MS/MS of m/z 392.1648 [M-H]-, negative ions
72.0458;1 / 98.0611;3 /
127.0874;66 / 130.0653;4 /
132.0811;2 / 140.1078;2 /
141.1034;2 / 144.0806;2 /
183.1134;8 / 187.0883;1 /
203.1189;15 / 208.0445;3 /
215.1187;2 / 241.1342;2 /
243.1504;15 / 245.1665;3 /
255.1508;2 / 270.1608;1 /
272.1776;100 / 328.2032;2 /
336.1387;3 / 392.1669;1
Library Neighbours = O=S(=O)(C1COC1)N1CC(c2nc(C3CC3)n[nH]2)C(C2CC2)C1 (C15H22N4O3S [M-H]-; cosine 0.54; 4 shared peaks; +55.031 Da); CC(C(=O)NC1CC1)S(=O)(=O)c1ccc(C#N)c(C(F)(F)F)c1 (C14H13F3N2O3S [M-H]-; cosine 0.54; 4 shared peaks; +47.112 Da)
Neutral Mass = 393.1722
Candidate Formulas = C19H27N3O4S (-0.4 ppm), C17H21F2N7O2 (-1.0 ppm), C20H28FN3S2 (+3.1 ppm); 90 CHNOPSFCl formulas within 10 ppm
Formula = C19H27N3O4S
Rdbe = 8
Smiles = CCC(=O)N1CCCC(C(=O)N2CCc3c(cccc3S(=O)(=O)NC)C2)C1
Instrument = Bruker timsTOF Pro 2
Collision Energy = 40 eV
Ccs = 197.2
